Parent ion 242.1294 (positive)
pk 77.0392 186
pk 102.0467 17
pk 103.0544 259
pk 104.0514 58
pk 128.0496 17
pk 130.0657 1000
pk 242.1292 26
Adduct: [M+H]+
Candidate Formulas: C14H15N3O (+2.5 ppm), C8H17F2N3O3 (-6.9 ppm), C9H21FNO3P (-9.1 ppm); 11 CHNOPSFCl formulas within 10 ppm
Formula: C14H15N3O
Fragments: 130.0657 C9H8N+, 104.0514 C7H6N+, 103.0544 C8H7+, 77.0392 C6H5+
Smiles: Cc1cc(CNCc2ccc(C#N)c(C)c2)on1
Instrument: Bruker timsTOF Pro 2
Collision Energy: stepped 20/40/60 eV
Ccs: 166.6
